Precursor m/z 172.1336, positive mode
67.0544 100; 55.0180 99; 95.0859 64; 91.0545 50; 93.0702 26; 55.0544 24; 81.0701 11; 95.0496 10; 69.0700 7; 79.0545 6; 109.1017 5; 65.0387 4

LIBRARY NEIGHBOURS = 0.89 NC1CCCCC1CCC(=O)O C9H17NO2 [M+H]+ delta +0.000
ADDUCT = [M+H]+
CANDIDATE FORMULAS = C9H17NO2 (+2.3 ppm)
FORMULA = C9H17NO2
CLASS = Organic acids and derivatives > Carboxylic acids and derivatives > Amino acids, peptides, and analogues
NAME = gabapentin
SMILES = NCC1(CC(=O)O)CCCCC1
INSTRUMENT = Orbitrap ID-X
COLLISION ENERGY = NCE 60%
